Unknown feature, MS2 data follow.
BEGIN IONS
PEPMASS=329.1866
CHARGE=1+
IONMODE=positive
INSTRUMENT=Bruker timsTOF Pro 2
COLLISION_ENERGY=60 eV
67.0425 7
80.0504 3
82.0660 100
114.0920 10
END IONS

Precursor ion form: [M+H]+
Formula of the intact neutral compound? C19H24N2O3
Proposed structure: COC1CC(C(=O)NCCOc2cccc3ccccc23)N(C)C1
